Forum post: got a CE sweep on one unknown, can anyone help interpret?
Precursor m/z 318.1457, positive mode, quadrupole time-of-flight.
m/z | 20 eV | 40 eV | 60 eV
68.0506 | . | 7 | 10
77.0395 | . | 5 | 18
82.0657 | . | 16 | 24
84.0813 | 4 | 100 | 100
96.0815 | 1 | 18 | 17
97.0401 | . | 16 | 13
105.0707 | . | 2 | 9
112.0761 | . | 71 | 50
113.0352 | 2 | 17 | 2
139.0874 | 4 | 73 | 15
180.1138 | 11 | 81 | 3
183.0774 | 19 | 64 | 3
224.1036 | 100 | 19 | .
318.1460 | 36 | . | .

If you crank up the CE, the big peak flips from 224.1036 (C10H14N3O3+) to 84.0813 (C5H10N+).
Adduct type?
[M+H]+
What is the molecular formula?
C16H19N3O4
What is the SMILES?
C1CCN(C(=O)Cn2nc(C)oc2=O)C1COc1ccccc1
